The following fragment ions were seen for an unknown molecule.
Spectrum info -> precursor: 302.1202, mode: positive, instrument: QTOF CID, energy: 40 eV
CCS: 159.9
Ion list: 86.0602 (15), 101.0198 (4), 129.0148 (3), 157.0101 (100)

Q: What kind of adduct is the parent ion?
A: [M+H]+
Q: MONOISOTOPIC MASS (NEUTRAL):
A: 301.1126
Q: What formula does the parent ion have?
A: C14H18F2NO4+
Q: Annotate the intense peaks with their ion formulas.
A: 157.0101 C7H3F2O2+, 101.0198 C5H3F2+, 86.0602 C4H8NO+
Q: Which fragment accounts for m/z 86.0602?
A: C4H8NO+
Q: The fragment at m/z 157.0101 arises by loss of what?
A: C7H15NO2
Q: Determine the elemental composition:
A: C14H17F2NO4
Q: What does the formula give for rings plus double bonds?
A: 6
Q: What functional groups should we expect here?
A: amide; phenol; methoxy; benzene ring; morpholine; aryl fluoride
Q: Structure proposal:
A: COCCC1COCCN1C(=O)c1ccc(O)c(F)c1F
